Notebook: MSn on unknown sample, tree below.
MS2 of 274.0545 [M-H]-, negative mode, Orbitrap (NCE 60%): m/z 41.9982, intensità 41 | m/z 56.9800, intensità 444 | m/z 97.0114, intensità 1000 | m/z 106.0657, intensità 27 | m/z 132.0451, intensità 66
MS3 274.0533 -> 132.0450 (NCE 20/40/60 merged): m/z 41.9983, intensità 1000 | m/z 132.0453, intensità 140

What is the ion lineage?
C14H12NO3S- -(C6H6O2S)-> C8H6NO-
Q: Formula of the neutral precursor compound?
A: C14H13NO3S
Q: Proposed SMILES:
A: Cc1cc(NC(=O)c2cscc2C)ccc1C(=O)O
